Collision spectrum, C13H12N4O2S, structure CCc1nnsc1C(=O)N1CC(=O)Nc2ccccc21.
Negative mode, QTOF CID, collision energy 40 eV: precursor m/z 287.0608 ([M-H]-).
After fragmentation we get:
117.0458 ... 190; 133.0408 ... 40; 141.0454 ... 99; 145.0411 ... 1000; 155.0612 ... 42; 156.0694 ... 117; 169.0770 ... 71; 171.0559 ... 38; 171.0927 ... 65; 174.0266 ... 35; 182.0486 ... 45; 183.0570 ... 165; 184.0638 ... 92; 197.0358 ... 31; 197.0721 ... 72; 199.0881 ... 196; 201.0135 ... 360; 215.0289 ... 459; 229.0434 ... 29; 230.0157 ... 39
CCS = 160.4
